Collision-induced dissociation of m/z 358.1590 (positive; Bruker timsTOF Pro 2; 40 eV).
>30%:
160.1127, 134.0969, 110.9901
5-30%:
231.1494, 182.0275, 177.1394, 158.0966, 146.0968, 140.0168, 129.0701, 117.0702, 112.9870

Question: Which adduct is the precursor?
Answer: [M+H]+
Question: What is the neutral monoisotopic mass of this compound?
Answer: 357.1511
Question: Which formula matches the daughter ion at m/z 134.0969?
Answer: C9H12N+
Question: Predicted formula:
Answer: C19H23N3O2S
Question: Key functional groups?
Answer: amide; tertiary amine; benzene ring; pyrrolidine; thiophene
Question: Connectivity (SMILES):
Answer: CN1CCC(NC(=O)CCNC(=O)c2ccsc2)C1c1ccccc1
